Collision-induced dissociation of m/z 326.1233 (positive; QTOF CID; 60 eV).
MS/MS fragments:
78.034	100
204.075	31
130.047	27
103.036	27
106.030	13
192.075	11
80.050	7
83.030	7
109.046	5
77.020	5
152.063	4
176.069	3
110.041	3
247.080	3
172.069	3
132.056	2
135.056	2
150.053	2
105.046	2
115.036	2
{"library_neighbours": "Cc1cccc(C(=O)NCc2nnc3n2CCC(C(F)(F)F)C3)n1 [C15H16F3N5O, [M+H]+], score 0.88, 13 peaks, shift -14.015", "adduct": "[M+H]+", "formula": "C14H14F3N5O", "smiles": "O=C(NCc1nnc2n1CC(C(F)(F)F)CC2)c1ccccn1"}
